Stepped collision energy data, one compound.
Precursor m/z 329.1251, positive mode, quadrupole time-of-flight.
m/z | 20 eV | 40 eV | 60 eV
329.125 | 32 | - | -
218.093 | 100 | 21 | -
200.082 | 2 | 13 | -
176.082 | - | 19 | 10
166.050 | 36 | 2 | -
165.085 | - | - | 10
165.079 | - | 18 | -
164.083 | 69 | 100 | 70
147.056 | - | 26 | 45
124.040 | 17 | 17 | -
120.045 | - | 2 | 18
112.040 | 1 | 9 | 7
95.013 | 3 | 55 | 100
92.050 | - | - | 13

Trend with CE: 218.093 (C11H12N3O2+) dominant early, 95.013 (C5H3O2+) dominant late.
1. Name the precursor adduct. [M+H]+
2. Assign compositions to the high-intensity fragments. 218.093 C11H12N3O2+; 200.082 C11H10N3O+; 176.082 C9H10N3O+; 166.050 C8H8NO3+; 164.083 C8H10N3O+; 147.056 C8H7N2O+; 124.040 C6H6NO2+; 120.045 C7H6NO+
3. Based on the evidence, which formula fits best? C16H16N4O4
4. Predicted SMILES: Cc1oc2ncnc(NC(=O)CCNC(=O)c3ccco3)c2c1C
